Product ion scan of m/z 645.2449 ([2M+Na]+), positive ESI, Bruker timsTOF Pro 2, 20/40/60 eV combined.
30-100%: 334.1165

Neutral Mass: 311.1270
Formula: C17H17N3O3
Fragments: 334.1165 C17H17N3NaO3+
